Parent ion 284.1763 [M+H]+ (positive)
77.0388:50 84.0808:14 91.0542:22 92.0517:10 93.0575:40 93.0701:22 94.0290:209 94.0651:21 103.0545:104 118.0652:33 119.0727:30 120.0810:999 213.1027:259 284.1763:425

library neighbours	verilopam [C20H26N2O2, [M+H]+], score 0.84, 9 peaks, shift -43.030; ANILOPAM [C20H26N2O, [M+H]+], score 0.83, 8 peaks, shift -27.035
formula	C17H21N3O
diagnostic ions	91.0542 = benzyl/tropylium; 77.0388 = phenyl
smiles	O=C(Nc1ccc(CCN2CCCC2)cc1)c1cc[nH]c1
instrument	Bruker timsTOF Pro 2
collision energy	20/40/60 eV combined
ccs	174.6
